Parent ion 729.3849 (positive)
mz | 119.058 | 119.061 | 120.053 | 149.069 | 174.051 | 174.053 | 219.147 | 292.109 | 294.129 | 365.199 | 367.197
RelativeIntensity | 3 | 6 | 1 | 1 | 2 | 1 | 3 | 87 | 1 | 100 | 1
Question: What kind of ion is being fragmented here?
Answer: [2M+H]+
Question: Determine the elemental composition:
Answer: C21H24N4O2
Question: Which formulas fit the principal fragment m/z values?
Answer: 365.199 C21H25N4O2+, 292.109 C17H14N3O2+, 119.061 C7H7N2+
Question: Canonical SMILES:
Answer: CCN(CC)C(=O)c1cccc(NC(=O)C(C)n2cnc3ccccc32)c1
Question: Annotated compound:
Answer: 3-[2-(1H-1,3-benzodiazol-1-yl)propanamido]-N,N-diethylbenzamide
Question: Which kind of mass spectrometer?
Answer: Bruker timsTOF Pro 2
Question: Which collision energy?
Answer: 60 eV
Question: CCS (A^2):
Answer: 262.9
